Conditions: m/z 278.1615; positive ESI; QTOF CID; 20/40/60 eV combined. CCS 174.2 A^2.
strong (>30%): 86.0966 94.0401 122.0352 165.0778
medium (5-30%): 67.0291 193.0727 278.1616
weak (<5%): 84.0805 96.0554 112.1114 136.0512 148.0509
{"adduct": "[M+H]+", "formula": "C13H19N5O2", "precursor_ion": "C13H20N5O2+", "fragments": "165.0778 C7H9N4O+; 94.0401 C4H4N3+; 86.0966 C5H12N+", "rdbe": "7", "smiles": "n1ccnc(C(=O)NC(C)C(=O)N2CCCCC2)c1N"}
